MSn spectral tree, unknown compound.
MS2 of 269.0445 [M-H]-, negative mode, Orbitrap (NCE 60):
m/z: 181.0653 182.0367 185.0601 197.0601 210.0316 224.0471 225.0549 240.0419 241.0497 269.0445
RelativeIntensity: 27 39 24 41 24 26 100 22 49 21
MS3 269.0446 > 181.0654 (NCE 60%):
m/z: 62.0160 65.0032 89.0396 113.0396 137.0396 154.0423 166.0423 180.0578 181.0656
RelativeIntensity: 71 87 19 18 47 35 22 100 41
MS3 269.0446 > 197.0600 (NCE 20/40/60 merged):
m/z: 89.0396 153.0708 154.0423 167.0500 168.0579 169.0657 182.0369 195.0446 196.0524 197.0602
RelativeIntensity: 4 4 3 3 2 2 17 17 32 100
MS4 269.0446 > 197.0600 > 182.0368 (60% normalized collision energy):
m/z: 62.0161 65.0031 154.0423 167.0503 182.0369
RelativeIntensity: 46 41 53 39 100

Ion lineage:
C15H9O5- -(C2O4)-> C13H9O-
C15H9O5- -(C2O3)-> C13H9O2- -(CH3)-> C12H6O2-
{"formula": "C15H10O5", "class": "Anthracenes / Anthraquinones", "name": "emodin", "smiles": "Cc1cc(O)c2c(c1)C(=O)c1cc(O)cc(O)c1C2=O", "reported_from": "Senna alata, Cassia javanica, Senna sophera, among others"}
